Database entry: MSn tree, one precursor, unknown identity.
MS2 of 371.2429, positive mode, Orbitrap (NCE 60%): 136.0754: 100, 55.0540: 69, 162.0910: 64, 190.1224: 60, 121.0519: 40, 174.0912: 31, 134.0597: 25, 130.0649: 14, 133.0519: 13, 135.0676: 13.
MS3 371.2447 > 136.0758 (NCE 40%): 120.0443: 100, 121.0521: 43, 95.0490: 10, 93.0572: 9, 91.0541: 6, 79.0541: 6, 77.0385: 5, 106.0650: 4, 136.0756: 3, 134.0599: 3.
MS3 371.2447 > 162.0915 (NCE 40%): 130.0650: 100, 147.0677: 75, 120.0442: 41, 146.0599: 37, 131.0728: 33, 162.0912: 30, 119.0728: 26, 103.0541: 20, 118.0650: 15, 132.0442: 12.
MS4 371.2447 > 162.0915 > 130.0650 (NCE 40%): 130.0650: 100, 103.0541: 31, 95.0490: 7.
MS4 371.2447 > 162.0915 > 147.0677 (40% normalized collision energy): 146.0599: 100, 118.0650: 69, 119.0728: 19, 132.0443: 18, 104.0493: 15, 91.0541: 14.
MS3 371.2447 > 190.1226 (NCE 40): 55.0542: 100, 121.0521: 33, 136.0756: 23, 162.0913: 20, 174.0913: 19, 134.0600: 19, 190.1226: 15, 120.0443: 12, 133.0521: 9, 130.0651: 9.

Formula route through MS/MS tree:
C21H31N4O2+ -(C13H21N3O)-> C8H10NO+
C21H31N4O2+ -(C11H19N3O)-> C10H12NO+ -(CH4O)-> C9H8N+
C21H31N4O2+ -(C11H19N3O)-> C10H12NO+ -(CH3)-> C9H9NO+
C21H31N4O2+ -(C9H15N3O)-> C12H16NO+
ADDUCT: [M+H]+
FORMULA: C21H30N4O2
SMILES: COc1ccccc1N1CCC(NC2CC(Cn3cccn3)CC2O)CC1
